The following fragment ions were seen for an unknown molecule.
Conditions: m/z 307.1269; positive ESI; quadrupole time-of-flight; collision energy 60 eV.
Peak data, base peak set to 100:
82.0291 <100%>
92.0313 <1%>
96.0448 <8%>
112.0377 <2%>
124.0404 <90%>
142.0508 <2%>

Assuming [M+H]+, subtracting the adduct gives 307.1269 - 1.0073 = 306.1196 Da for the neutral.
Mass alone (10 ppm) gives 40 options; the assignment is C13H17F3N2O3, error +1.6 ppm, RDBE 5.
Assigned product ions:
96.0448 C5H6NO+, loss of C8H12F3NO2
82.0291 C4H4NO+, loss of C9H14F3NO2
Confirmed: Cc1nc(C(=O)N2CCCCC2C(O)C(F)(F)F)c(C)o1 (C13H17F3N2O3).
